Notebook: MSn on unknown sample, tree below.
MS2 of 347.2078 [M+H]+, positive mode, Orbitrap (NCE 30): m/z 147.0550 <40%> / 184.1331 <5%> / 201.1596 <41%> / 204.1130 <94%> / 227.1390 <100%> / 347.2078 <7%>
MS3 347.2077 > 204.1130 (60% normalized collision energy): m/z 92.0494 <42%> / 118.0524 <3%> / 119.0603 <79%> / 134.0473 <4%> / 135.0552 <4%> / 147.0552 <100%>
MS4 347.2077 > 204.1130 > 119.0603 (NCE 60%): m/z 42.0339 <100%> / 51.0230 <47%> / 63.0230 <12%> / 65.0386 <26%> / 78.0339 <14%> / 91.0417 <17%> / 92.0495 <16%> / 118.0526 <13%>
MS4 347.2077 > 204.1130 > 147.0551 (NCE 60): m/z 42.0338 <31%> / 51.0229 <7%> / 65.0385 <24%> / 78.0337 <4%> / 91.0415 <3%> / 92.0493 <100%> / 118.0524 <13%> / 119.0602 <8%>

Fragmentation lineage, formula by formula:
C18H27N4O3+ -(C7H13NO2)-> C11H14N3O+ -(C4H7NO)-> C7H7N2+
C18H27N4O3+ -(C7H13NO2)-> C11H14N3O+ -(C3H7N)-> C8H7N2O+
{"formula": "C18H26N4O3", "smiles": "COC(=O)C1CCN(CCCNC(=O)c2cc3c(ccn3C)[nH]2)CC1"}
